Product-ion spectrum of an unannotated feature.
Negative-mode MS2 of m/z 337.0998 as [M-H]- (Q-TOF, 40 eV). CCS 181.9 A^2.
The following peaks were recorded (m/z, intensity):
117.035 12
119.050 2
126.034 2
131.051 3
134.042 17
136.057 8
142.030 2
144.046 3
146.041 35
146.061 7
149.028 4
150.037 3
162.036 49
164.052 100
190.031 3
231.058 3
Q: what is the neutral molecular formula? C19H15FN2O3. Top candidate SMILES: O=C1CC(C(=O)NCc2cc3ccccc3o2)c2ccc(F)cc2N1. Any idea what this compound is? N-[(1-benzofuran-2-yl)methyl]-7-fluoro-2-oxo-1,2,3,4-tetrahydroquinoline-4-carboxamide.
